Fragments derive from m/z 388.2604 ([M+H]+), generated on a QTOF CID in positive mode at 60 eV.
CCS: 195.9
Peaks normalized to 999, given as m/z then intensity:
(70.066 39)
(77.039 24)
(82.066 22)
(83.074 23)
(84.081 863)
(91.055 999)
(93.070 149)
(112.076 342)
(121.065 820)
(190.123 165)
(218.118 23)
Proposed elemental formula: C22H33N3O3
Which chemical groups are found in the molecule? amide; tertiary amine; benzene ring; morpholine; pyrrolidine
Name: 2-(2-{[(2R,3R)-2-methyl-3-(morpholin-4-yl)pyrrolidin-1-yl]methyl}phenoxy)-1-(pyrrolidin-1-yl)ethan-1-one
Connectivity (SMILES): C1COCCN1C1CCN(Cc2ccccc2OCC(=O)N2CCCC2)C1C
